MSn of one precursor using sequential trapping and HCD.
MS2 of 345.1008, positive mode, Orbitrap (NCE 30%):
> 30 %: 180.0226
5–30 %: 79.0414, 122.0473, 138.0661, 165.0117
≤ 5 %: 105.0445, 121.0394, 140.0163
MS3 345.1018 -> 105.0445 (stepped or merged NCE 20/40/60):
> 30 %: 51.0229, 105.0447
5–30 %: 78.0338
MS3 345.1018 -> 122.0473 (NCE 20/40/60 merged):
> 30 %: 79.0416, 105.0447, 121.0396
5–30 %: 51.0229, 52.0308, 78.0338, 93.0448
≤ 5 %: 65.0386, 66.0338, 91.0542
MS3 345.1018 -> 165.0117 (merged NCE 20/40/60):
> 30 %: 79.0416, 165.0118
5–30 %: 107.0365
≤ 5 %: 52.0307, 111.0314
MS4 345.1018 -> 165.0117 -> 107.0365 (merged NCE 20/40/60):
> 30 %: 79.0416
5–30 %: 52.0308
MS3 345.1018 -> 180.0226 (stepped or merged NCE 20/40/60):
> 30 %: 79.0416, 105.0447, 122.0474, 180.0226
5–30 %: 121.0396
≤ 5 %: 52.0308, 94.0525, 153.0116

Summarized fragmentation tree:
C16H17N4O3S+ -(C10H12N2O3S)-> C6H5N2+
C16H17N4O3S+ -(C10H11N2O2S)-> C6H6N2O+
C16H17N4O3S+ -(C9H12N2O2)-> C7H5N2OS+ -(CNS)-> C6H5NO+
C16H17N4O3S+ -(C9H11NO2)-> C7H6N3OS+
Adduct	[M+H]+
Formula	C16H16N4O3S
Smiles	Cc1cccc(OCC(=O)NC(=S)NNC(=O)c2ccncc2)c1
